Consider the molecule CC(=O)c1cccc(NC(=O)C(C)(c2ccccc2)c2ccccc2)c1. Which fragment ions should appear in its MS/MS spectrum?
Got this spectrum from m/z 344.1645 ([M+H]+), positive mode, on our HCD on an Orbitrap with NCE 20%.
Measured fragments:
Low abundance: 43.018 [C2H3O+], 209.096 [C15H13O+]. Less abundant: 146.060 [C9H8NO+], 181.101 [C14H13+], 188.071 [C11H10NO2+], 224.107 [C15H14NO+], 238.123 [C16H16NO+], 266.118 [C17H16NO2+]. Abundant: 344.164 [C23H22NO2+].
